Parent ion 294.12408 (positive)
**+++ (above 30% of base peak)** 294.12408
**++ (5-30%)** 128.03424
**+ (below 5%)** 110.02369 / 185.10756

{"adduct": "[M+H]+", "formula": "C17H15N3O2", "groups": "amide; benzene ring; pyridine", "smiles": "c1nc(C(=O)Nc2ccc(Cc3ccncc3)cc2)c(C)o1", "instrument": "Orbitrap ID-X", "collision_energy": "NCE 20"}
